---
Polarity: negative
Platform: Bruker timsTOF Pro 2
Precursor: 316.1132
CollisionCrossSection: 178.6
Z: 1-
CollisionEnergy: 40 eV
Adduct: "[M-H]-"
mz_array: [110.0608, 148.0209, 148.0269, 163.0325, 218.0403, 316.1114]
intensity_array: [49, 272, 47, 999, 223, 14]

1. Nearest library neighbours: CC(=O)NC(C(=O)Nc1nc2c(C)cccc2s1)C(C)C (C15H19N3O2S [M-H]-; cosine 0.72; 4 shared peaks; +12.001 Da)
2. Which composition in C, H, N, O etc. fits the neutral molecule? C16H19N3O2S
3. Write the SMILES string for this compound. Cc1ccc2nc(NC(=O)C3NCC34CCOCC4)sc2c1
